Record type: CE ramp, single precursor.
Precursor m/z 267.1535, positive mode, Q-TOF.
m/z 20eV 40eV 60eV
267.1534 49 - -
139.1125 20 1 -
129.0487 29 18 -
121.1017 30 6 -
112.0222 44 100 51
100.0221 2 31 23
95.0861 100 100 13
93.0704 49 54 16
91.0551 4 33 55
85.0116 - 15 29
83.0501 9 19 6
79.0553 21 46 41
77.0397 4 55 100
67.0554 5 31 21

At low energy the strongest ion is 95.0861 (C7H11+), but at high energy 77.0397 (C6H5+) outgrows it.
1. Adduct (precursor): [M+H]+
2. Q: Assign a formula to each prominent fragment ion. 139.1125 C9H15O+; 129.0487 C5H9N2S+; 121.1017 C9H13+; 112.0222 C5H6NS+; 100.0221 C4H6NS+; 95.0861 C7H11+; 93.0704 C7H9+; 91.0551 C7H7+
3. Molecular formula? C14H22N2OS
4. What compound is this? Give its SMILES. Cc1ncsc1CNC(C1CCOCC1)C1CC1
